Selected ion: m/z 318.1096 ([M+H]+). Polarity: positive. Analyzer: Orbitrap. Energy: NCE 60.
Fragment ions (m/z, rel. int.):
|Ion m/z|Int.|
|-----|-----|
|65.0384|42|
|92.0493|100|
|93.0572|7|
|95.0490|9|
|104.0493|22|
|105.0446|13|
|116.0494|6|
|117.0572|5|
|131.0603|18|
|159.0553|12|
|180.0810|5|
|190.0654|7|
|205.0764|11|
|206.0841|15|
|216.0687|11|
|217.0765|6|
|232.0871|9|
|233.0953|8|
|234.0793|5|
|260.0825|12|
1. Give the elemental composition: C16H11N7O
2. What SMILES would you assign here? O=c1c2cnn(-c3ccccc3)c2nnn1N=Cc1cccnc1
